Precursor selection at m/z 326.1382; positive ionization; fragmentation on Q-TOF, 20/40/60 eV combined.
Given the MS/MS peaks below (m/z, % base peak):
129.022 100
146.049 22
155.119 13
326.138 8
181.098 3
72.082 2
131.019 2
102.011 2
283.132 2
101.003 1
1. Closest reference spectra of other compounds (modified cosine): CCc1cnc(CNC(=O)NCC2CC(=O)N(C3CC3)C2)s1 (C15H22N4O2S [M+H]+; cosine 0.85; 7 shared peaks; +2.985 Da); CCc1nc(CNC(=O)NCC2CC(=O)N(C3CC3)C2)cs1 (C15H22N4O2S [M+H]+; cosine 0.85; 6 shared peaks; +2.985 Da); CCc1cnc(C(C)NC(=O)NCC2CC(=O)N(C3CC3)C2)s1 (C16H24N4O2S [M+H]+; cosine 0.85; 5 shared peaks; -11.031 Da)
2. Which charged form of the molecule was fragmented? [M+H]+
3. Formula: C14H20ClN5O2
4. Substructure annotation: lactam, urea, pyrazole, aryl chloride
5. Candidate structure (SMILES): Cn1cc(Cl)c(CNC(=O)NCC2CC(=O)N(C3CC3)C2)n1
